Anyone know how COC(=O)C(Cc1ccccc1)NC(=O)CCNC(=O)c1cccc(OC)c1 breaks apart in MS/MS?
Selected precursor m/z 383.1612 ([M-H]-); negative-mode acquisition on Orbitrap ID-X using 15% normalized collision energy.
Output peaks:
Abundant, 30-100% | 150.0549,200.0702,351.1328
Low abundance, 0-5% | 144.0806,221.0914
